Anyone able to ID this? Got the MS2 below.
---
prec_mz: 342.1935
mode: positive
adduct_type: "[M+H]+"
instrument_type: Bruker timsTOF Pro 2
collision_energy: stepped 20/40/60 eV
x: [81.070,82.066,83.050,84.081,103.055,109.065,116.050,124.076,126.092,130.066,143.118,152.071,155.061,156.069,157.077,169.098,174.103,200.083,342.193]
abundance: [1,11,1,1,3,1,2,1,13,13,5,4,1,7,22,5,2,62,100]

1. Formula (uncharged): C18H23N5O2
2. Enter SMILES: NC(=O)CC1CCN(C(=O)NCc2ccccc2-n2ccnc2)CC1
